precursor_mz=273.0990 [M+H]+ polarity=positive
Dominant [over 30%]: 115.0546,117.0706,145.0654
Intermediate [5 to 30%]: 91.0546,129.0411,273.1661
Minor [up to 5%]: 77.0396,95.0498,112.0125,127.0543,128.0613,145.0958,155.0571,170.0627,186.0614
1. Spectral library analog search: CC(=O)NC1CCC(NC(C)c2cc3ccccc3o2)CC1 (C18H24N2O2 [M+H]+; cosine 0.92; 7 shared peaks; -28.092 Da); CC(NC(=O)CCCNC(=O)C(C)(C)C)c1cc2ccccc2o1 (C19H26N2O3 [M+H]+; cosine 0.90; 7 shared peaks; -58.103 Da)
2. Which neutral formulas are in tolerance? C6H18ClN6O2P (-0.1 ppm), C13H12N4O3 (+2.9 ppm), C10H16N4O3S (-9.5 ppm), C10H22ClO4P (-9.9 ppm); 30 CHNOPSFCl formulas within 10 ppm
3. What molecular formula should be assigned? C13H12N4O3
4. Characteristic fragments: 77.0396 = phenyl
5. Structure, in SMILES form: CC(NC(=O)c1nc(=O)[nH][nH]1)c1cc2ccccc2o1
6. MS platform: Bruker timsTOF Pro 2
7. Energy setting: 20/40/60 eV combined
